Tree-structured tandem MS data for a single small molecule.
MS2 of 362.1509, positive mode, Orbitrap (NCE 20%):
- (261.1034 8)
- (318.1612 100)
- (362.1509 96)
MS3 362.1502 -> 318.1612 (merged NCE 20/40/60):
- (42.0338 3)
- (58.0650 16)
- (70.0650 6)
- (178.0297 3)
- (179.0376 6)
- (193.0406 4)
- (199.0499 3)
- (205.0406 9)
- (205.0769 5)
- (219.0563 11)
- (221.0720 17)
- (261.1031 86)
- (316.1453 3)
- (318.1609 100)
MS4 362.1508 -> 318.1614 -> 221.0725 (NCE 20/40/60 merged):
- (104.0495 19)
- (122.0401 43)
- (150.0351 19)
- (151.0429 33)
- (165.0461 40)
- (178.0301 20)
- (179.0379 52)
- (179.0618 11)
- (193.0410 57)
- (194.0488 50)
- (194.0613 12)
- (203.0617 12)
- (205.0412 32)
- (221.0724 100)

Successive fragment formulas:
C18H21FN3O4+ -(CO2)-> C17H21FN3O2+ -(C6H11N)-> C11H10FN2O2+
1. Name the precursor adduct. [M+H]+
2. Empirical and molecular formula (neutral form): C18H20FN3O4
3. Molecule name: Levofloxacin
4. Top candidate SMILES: CC1COc2c(N3CCN(C)CC3)c(F)cc3c(=O)c(C(=O)O)cn1c23
5. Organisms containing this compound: Streptomyces hygroscopicus
